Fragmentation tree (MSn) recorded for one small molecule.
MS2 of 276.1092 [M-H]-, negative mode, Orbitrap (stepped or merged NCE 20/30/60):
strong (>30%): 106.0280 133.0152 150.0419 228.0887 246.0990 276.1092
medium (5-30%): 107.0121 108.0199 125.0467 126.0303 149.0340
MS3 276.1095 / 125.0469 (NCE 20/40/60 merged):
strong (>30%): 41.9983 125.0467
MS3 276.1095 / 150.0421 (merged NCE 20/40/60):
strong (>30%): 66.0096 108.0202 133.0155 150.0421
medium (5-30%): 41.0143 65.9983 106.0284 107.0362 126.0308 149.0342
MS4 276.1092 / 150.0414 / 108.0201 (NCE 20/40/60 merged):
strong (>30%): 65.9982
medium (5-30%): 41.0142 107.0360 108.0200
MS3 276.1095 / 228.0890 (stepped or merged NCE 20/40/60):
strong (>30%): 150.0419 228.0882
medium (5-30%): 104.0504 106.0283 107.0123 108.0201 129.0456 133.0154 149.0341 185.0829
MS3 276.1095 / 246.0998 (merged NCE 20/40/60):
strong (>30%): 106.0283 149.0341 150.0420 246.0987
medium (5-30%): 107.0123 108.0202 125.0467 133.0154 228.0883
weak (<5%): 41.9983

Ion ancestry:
C12H14N5O3-, minus C7H10O2 gives C5H4N5O-, minus CH2N2 gives C4H2N3O-
C12H14N5O3-, minus CH4O2 gives C11H10N5O-
C12H14N5O3-, minus CH2O gives C11H12N5O2-
FORMULA	C12H15N5O3
CLASS	Nucleosides, nucleotides, and analogues > Nucleoside and nucleotide analogues
SMILES	C=C1C(CO)C(O)CC1n1cnc2c(=O)nc(N)[nH]c21
NAME	Entecavir
